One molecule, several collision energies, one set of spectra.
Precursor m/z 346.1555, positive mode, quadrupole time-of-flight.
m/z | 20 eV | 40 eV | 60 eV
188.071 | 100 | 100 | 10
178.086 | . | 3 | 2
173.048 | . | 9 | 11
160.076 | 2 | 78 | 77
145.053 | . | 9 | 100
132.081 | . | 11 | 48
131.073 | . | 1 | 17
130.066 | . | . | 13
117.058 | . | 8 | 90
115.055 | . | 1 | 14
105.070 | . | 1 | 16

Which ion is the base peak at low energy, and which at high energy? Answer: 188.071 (C11H10NO2+) and 145.053 (C9H7NO+), respectively.
{"adduct": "[M+H]+", "formula": "C21H19N3O2", "smiles": "c1(C2(NC(=O)c3ccc4c(c3)NC(=O)C4(C)C)CC2)cccc(C#N)c1"}
